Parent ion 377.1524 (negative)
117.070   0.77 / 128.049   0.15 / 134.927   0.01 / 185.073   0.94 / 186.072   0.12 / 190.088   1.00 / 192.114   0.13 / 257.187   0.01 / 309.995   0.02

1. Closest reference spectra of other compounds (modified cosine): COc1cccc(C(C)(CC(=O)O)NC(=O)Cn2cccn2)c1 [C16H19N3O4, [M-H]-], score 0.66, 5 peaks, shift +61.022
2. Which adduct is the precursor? [M-H]-
3. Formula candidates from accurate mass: C17H25F3N2O2S (+2.1 ppm), C22H22N2O4 (+4.5 ppm), C22H25F3S (-8.5 ppm), C15H19FN8O3 (+8.6 ppm); 99 CHNOPSFCl formulas within 10 ppm
4. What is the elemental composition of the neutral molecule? C22H22N2O4
5. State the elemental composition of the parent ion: C22H21N2O4-
6. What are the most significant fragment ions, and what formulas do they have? 190.088 C11H12NO2-; 185.073 C11H9N2O-; 117.070 C9H9-
7. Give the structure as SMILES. O=C(O)C1CN(C(=O)CN2C(=O)CCc3ccccc32)CC1c1ccccc1
8. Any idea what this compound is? rac-(3R,4R)-1-[2-(2-oxo-1,2,3,4-tetrahydroquinolin-1-yl)acetyl]-4-phenylpyrrolidine-3-carboxylic acid
9. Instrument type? Bruker timsTOF Pro 2
10. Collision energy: 40 eV
11. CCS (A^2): 203.4
